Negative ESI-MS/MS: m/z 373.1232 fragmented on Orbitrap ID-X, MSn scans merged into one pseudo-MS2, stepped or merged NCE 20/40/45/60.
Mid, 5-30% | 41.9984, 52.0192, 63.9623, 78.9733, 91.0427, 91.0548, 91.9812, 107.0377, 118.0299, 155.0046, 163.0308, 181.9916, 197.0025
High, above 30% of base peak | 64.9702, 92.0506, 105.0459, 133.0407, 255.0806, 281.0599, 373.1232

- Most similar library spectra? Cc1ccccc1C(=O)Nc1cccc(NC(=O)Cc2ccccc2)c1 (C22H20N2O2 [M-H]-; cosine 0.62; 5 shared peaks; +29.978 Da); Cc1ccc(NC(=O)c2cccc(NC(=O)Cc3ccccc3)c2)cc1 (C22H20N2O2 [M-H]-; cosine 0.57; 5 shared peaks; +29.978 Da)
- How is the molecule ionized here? [M-H]-
- Monoisotopic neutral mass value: 374.1300
- Possible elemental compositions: C19H19F5O2 (-0.1 ppm), C10H21F6N4O2P (-0.4 ppm), C27H18O2 (-0.5 ppm), C19H22N2O4S (+1.2 ppm); 56 CHNOPSFCl formulas within 5 ppm
- What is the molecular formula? C19H22N2O4S
- Can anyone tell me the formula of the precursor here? C19H21N2O4S-
- Any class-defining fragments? 41.9984 = cyanate
- Give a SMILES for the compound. O=C(Cc1ccccc1)Nc1ccc(S(=O)(=O)NCC2CCCO2)cc1
